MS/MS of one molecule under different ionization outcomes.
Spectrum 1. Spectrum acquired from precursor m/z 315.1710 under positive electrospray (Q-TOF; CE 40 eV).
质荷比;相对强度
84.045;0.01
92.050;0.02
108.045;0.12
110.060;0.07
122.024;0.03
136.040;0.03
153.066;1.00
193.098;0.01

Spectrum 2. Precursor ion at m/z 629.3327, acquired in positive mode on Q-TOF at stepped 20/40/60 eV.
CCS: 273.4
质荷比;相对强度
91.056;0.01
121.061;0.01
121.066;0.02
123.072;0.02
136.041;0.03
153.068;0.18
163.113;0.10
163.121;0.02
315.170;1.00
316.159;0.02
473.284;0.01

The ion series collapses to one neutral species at 314.1637 from 315.1710 as [M+H]+; 314.1627 from 629.3327 as [2M+H]+.
{"formula": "C18H22N2O3", "fragments": "from the [2M+H]+ precursor, 315.170 C18H23N2O3+, 163.113 C11H15O+, 153.068 C7H9N2O2+", "name": "N-[1-(2-methoxyphenyl)-2-methylpropan-2-yl]-1-methyl-6-oxo-1,6-dihydropyridine-3-carboxamide", "smiles": "COc1ccccc1CC(C)(C)NC(=O)c1ccc(=O)n(C)c1"}
